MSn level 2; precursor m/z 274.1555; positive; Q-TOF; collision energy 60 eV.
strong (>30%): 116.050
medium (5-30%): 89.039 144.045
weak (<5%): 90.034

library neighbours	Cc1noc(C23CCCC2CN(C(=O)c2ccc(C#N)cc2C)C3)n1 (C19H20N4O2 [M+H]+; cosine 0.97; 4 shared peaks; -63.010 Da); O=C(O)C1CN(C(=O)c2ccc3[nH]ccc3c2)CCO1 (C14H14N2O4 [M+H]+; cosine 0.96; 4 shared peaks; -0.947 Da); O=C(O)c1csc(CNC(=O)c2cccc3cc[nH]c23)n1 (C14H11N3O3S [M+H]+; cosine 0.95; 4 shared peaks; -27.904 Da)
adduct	[M+H]+
candidate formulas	C15H19N3O2 (+1.8 ppm), C12H20FN3O3 (-2.4 ppm), C12H23ClF3N (+4.1 ppm), C10H19F4N3O (+6.6 ppm), C8H16FN9O (+7.5 ppm); 12 CHNOPSFCl formulas within 10 ppm
formula	C15H19N3O2
fragments	144.045 C9H6NO+, 116.050 C8H6N+
smiles	CN1CCOC(CNC(=O)c2ccc3cc[nH]c3c2)C1
name	N-[(4-methylmorpholin-2-yl)methyl]-1H-indole-6-carboxamide
